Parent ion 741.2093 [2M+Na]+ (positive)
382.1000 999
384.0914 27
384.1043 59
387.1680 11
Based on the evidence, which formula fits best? C18H18FN3O2S
Instrument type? Bruker timsTOF Pro 2
Energy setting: 40 eV
Collision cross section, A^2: 272.9
